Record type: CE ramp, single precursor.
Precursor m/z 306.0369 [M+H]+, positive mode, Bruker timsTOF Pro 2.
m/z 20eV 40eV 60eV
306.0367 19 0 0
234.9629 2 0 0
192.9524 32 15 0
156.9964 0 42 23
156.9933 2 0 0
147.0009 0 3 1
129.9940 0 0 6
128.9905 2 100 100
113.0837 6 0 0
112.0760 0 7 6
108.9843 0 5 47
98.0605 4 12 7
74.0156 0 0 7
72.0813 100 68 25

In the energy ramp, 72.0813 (C4H10N+) starts as the base peak and 128.9905 (C6H3ClF+) ends as it.
Assigned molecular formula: C12H13ClFNO3S. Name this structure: 2-(3-chloro-4-fluorobenzenesulfonyl)-N-cyclopropyl-N-methylacetamide. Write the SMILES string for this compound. CN(C(=O)CS(=O)(=O)c1ccc(F)c(Cl)c1)C1CC1.
